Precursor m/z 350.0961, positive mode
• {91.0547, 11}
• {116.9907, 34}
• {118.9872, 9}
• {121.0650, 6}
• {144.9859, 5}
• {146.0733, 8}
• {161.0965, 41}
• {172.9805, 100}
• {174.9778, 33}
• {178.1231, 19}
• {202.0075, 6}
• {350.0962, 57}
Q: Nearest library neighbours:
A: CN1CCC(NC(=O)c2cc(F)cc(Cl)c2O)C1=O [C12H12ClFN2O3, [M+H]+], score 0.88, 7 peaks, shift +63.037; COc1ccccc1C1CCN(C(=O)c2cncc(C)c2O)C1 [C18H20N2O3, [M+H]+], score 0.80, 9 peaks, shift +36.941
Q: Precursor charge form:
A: [M+H]+
Q: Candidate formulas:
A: C11H17ClFN7OS (+0.1 ppm), C9H24N3O5PS2 (-1.9 ppm), C18H17ClFNO3 (+2.1 ppm); 99 CHNOPSFCl formulas within 10 ppm
Q: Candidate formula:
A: C18H17ClFNO3
Q: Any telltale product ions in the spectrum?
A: 91.0547 = benzyl/tropylium
Q: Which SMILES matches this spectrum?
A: COc1ccccc1C1CCN(C(=O)c2cc(F)cc(Cl)c2O)C1
Q: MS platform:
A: Bruker timsTOF Pro 2
Q: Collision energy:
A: stepped 20/40/60 eV
Q: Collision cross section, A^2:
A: 178.8
